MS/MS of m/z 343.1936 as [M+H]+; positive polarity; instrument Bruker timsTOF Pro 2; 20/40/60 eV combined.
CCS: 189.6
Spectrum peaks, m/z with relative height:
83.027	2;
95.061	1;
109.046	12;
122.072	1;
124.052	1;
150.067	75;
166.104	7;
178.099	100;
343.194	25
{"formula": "C19H23FN4O", "smiles": "Cn1nc(C2CCC2)cc1NC(=O)N(Cc1ccc(F)cc1)C1CC1"}
